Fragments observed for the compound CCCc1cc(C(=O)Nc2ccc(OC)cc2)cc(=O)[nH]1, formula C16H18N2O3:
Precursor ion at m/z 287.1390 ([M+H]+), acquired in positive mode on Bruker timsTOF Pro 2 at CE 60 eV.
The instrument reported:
77.0394  10 C6H5+ / 80.0514  13 C5H6N+ / 91.0421  47 C6H5N+ / 91.0544  17 C7H7+ / 93.0576  5 C6H7N+ / 93.0706  5 / 95.0499  8 C6H7O+ / 104.0502  8 C7H6N+ / 108.0448  38 C6H6NO+ / 109.0524  18 C6H7NO+ / 118.0671  4 C8H8N+ / 122.0602  16 C7H8NO+ / 125.0481  5 / 132.0880  4 / 136.0771  17 C8H10NO+ / 137.0844  100 C8H11NO+
